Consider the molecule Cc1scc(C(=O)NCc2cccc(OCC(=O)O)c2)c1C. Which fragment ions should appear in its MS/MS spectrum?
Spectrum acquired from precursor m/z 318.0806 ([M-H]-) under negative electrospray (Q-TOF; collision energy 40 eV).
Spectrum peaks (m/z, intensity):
Ion m/z = 93.0339 96.0027 111.0279 120.0456 148.0406 154.0336 172.0407 226.0877 260.0759
Int. = 40 29 621 374 1000 212 92 275 650
ion = [C6H5O-] [C5H4S-] [C6H7S-] [C7H6NO-] [C8H6NO2-] [C7H8NOS-] [C10H6NO2-] - [C14H14NO2S-]
